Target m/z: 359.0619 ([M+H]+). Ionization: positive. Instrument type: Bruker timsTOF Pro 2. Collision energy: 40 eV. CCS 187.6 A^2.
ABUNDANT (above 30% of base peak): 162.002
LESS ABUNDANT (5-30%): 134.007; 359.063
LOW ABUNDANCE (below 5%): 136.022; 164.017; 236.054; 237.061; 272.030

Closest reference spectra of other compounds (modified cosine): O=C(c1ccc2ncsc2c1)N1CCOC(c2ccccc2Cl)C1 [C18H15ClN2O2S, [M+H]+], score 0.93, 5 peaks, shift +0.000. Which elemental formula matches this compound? C18H15ClN2O2S. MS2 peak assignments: 162.002 C8H4NOS+; 134.007 C7H4NS+. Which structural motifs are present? amide, benzene ring, morpholine, thiazole, aryl chloride. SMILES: O=C(c1ccc2ncsc2c1)N1CCOC(c2cccc(Cl)c2)C1.
